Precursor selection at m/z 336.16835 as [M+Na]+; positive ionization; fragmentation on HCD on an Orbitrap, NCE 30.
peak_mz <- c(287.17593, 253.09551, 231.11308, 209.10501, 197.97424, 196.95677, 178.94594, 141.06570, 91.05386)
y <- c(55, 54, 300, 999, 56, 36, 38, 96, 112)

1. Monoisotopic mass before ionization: 313.1790
2. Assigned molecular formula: C18H23N3O2
3. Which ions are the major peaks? 287.17593 C17H23N2O2+, 253.09551 C13H14N2NaO2+, 231.11308 C13H15N2O2+, 209.10501 C12H14N2Na+, 91.05386 C7H7+
4. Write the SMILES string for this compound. CC(C)(C)OC(=O)N1CC2CC1C(C#N)N2Cc1ccccc1
